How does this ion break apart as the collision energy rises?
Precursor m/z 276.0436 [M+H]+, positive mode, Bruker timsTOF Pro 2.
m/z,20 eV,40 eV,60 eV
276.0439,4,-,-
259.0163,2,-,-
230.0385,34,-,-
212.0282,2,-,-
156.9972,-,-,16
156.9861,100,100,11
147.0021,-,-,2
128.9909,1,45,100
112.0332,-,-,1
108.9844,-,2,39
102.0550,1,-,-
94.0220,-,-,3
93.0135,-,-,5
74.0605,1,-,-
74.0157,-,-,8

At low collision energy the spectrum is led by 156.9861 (C7H3ClFO+); at high energy, 128.9909 (C6H3ClF+) takes over.
Identify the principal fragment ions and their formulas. 230.0385 C10H10ClFNO2+; 156.9861 C7H3ClFO+; 128.9909 C6H3ClF+; 108.9844 C6H2Cl+
From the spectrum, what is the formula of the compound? C11H11ClFNO4
Write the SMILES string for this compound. CC(O)(CNC(=O)c1ccc(F)c(Cl)c1)C(=O)O
State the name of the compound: 3-[(3-chloro-4-fluorophenyl)formamido]-2-hydroxy-2-methylpropanoic acid
